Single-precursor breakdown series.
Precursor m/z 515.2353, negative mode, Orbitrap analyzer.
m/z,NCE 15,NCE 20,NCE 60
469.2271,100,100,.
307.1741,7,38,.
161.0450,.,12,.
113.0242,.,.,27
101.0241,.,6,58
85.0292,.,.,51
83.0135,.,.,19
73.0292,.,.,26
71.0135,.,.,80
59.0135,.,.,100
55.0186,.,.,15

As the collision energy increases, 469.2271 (C20H37O12-) gives way to 59.0135 (C2H3O2-) as the dominant ion.
ADDUCT: [M+HCOO]-
FRAGMENTS: 469.2271 C20H37O12-; 307.1741 C14H27O7-; 161.0450 C6H9O5-; 113.0242 C5H5O3-; 101.0241 C4H5O3-; 85.0292 C4H5O2-; 83.0135 C4H3O2-; 73.0292 C3H5O2-
FORMULA: C20H38O12
SMILES: CC(C)CCC(O)CCOC1OC(CO)C(O)C(O)C1OC1OC(CO)C(O)C(O)C1O
